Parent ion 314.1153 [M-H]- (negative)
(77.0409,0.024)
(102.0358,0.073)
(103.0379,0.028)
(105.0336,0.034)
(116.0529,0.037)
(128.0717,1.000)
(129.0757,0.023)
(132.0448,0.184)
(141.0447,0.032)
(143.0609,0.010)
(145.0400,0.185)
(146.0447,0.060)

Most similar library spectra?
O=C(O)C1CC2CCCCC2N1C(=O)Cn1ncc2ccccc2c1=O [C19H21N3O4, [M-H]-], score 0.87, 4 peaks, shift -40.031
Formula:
C16H17N3O4
Q: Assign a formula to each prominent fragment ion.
132.0448 C8H6NO-, 128.0717 C6H10NO2-, 105.0336 C7H5O-
Any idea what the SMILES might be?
n1(CC(=O)N2CCCCC2C(=O)O)ncc2ccccc2c1=O
Proposed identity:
(2R)-1-[2-(1-oxo-1,2-dihydrophthalazin-2-yl)acetyl]piperidine-2-carboxylic acid
Instrument:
Bruker timsTOF Pro 2
Energy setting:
60 eV
CCS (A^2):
180.0
